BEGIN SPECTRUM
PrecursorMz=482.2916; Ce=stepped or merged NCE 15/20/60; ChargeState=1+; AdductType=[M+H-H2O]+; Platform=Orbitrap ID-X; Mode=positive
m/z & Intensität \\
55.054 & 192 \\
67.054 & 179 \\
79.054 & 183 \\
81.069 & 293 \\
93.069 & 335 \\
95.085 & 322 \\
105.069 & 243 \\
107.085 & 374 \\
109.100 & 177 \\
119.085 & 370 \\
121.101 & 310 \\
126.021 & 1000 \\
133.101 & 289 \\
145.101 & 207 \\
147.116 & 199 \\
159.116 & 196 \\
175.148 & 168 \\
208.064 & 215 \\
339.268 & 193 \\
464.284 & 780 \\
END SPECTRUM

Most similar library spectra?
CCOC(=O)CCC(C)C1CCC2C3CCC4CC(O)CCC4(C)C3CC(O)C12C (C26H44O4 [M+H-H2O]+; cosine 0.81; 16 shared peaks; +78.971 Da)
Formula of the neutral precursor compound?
C26H45NO6S
How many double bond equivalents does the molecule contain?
5
Natural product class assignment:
Terpenoids > Steroids > Cholane steroids
Which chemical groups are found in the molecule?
amide; alcohol; sulfonic acid; steroid-type tetracycle
Propose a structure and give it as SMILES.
CC(CCC(=O)NCCS(=O)(=O)O)C1CCC2C3C(O)CC4CC(O)CCC4(C)C3CCC12C
Documented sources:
Homo sapiens
